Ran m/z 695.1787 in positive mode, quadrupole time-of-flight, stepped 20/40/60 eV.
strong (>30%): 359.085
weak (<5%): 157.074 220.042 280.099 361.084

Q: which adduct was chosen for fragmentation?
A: [2M+Na]+
Q: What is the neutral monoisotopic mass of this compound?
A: 336.0944
Q: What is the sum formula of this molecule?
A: C16H17FN2O3S
Q: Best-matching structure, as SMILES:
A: CC(NC(=O)c1ccc(F)cc1)c1ccccc1NS(C)(=O)=O
